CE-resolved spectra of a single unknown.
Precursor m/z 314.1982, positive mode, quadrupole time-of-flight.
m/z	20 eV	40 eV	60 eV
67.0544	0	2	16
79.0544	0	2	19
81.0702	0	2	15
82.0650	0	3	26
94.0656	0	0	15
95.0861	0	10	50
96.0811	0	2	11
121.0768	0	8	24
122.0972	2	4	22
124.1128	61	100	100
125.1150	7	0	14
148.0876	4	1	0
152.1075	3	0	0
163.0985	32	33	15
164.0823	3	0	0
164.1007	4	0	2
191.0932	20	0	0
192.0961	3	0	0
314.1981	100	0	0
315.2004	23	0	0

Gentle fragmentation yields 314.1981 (C17H24N5O+) as the main ion, while stronger fragmentation makes 124.1128 (C8H14N+) the main ion.
Adduct	[M+H]+
Fragments	191.0932 C9H11N4O+, 163.0985 C8H11N4+, 124.1128 C8H14N+, 122.0972 C8H12N+, 121.0768 C7H9N2+, 96.0811 C6H10N+, 95.0861 C7H11+, 94.0656 C6H8N+
Formula	C17H23N5O
Smiles	C1CCCC2(c3nc(-c4ccc(N(C)C)cn4)no3)CCNC12
